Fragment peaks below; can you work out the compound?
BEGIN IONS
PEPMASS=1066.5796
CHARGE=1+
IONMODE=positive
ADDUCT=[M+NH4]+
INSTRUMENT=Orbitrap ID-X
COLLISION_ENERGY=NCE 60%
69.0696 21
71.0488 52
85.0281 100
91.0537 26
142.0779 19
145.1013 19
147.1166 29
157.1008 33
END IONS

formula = C51H84O22
smiles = OC1C(C)OC(OC2C(OC3CCC4(C)C(=CCC5C4CCC4(C)C5CC5OC(O)(CCC(C)COC6OC(CO)C(O)C(O)C6O)C(C)C54)C3)OC(CO)C(OC3OC(C)C(O)C(O)C3O)C2O)C(O)C1O
reported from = Tribulus terrestris, Trigonella foenum-graecum and others
